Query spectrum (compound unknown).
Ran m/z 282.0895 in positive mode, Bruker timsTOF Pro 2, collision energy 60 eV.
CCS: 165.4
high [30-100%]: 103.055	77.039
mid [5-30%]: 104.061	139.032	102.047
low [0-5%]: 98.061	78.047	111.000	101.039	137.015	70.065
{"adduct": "[M+H]+", "formula": "C14H16ClNO3", "smiles": "Clc1cccc(C(C)NC(=O)C2(C(=O)O)CCC2)c1", "name": "1-{[(1R)-1-(3-chlorophenyl)ethyl]carbamoyl}cyclobutane-1-carboxylic acid"}
